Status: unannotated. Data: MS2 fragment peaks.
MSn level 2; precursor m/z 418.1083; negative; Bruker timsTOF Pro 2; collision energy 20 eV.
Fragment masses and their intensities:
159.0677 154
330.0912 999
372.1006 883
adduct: [M+HCOO]-
formula: C18H19N3O4S
groups: amide; aniline nitrogen; sulfonamide; benzene ring
smiles: CC(=O)N1CCc2ccc(S(=O)(=O)N(C)c3ccc(C(N)=O)cc3)cc21
